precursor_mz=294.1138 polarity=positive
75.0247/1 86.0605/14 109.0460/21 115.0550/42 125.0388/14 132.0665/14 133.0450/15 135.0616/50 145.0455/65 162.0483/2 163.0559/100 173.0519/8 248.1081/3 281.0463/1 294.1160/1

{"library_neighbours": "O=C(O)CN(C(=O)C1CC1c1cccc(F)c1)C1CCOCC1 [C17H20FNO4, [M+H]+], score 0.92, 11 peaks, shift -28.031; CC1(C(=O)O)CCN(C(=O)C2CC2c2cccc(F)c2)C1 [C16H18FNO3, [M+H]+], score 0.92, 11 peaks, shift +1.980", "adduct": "[M+H]+", "neutral_mass": "293.1063", "formula": "C15H16FNO4", "fragments": "163.0559 C10H8FO+; 145.0455 C10H6F+; 135.0616 C9H8F+", "smiles": "O=C(O)C1COCCN1C(=O)C1CC1c1ccc(F)cc1", "name": "4-[2-(4-fluorophenyl)cyclopropanecarbonyl]morpholine-3-carboxylic acid", "instrument": "Bruker timsTOF Pro 2", "collision_energy": "20/40/60 eV combined", "ccs": "165.8"}
